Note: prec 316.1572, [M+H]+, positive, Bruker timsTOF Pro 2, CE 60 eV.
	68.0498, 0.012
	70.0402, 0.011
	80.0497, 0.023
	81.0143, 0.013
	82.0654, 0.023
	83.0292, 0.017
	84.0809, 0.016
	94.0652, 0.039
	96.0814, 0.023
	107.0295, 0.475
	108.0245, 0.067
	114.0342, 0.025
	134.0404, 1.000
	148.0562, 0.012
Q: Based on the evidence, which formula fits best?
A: C16H18FN5O
Q: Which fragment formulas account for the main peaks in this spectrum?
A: 134.0404 C8H5FN+, 107.0295 C7H4F+, 94.0652 C6H8N+
Q: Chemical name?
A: 2-fluoro-4-({3-hydroxy-3-[(1H-1,2,3-triazol-1-yl)methyl]piperidin-1-yl}methyl)benzonitrile
Q: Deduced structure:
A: N#Cc1ccc(CN2CCCC(O)(Cn3ccnn3)C2)cc1F
